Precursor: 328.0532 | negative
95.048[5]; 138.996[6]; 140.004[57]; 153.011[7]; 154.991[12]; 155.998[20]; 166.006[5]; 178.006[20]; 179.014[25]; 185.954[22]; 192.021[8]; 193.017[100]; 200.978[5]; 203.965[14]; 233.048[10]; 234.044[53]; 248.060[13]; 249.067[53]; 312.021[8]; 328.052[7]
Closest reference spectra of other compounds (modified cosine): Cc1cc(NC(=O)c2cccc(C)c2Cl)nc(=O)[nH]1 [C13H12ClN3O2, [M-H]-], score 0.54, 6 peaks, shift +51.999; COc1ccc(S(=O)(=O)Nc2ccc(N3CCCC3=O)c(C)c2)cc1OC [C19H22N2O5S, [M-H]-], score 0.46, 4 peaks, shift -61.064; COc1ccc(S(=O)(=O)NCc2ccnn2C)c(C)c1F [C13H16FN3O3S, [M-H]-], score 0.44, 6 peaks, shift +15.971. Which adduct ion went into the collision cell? [M-H]-. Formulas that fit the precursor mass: C13H16ClN3O3S (+1.2 ppm), C15H17Cl2NO3 (+5.9 ppm), C10H11F4N3O5 (-9.1 ppm); 82 CHNOPSFCl formulas within 10 ppm. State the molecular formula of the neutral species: C13H16ClN3O3S. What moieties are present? methoxy; sulfonamide; benzene ring; pyrazole; aryl chloride. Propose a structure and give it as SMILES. COc1cc(C)c(S(=O)(=O)Nc2cc(C)nn2C)cc1Cl. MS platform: Bruker timsTOF Pro 2. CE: 40 eV. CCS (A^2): 173.1.
